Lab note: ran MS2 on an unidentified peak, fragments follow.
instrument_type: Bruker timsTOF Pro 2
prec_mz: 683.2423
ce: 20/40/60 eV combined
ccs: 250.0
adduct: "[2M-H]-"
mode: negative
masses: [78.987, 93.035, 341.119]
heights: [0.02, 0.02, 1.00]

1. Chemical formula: C15H22N2O5S
2. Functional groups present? carboxylic acid; tertiary amine; sulfonamide; benzene ring; piperazine
3. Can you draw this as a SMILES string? CC1CN(CCOc2cccc(C(=O)O)c2)CCN1S(C)(=O)=O
